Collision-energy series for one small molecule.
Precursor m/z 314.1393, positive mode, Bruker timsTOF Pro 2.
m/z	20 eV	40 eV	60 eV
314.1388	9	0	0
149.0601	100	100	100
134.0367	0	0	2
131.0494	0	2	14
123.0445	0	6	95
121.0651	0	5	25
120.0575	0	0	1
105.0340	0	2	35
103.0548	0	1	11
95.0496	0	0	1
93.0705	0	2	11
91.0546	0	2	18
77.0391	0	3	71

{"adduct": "[M+H]+", "formula": "C18H19NO4", "smiles": "CN(Cc1ccc2c(c1)OCCO2)Cc1ccccc1C(=O)O"}
